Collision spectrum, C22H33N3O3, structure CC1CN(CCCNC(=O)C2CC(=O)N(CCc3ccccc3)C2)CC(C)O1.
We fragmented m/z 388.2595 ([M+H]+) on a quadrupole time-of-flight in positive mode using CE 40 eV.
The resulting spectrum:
105.070	0.52
112.040	0.06
116.107	0.03
117.070	0.02
128.107	0.03
134.097	1.00
140.071	0.84
156.138	0.06
255.172	0.04
388.261	0.07
Ion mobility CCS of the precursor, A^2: 193.6
